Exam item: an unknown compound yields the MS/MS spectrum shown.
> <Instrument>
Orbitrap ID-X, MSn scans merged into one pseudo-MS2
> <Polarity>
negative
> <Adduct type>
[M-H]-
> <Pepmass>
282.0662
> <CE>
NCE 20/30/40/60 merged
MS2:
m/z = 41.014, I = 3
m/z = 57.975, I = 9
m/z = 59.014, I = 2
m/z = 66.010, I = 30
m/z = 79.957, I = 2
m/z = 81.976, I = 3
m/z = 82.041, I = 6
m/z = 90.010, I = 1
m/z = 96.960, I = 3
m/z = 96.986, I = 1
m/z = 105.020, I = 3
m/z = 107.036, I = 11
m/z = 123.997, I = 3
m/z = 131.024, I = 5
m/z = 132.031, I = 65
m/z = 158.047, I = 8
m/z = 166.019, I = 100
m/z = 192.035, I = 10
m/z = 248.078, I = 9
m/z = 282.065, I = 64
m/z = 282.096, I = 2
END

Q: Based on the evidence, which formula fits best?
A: C10H13N5O3S
Q: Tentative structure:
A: c12nc(N)nc(S)c1ncn2C1CC(O)C(CO)O1
